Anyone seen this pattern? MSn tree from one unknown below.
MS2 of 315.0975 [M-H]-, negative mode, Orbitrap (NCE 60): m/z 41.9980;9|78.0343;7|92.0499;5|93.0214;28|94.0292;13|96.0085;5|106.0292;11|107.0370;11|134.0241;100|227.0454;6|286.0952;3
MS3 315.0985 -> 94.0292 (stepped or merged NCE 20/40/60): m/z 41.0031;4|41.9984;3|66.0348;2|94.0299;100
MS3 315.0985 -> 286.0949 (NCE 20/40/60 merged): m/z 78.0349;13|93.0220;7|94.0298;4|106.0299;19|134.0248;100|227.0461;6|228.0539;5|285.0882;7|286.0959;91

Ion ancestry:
C16H15N2O5- -(C11H11NO4)-> C5H4NO-
C16H15N2O5- -(CHO)-> C15H14N2O4-
Suggest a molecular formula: C16H16N2O5. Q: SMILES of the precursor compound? n1ccc(C(=O)Nc2ccc3c(c2)OCO3)cc1OCCOC.
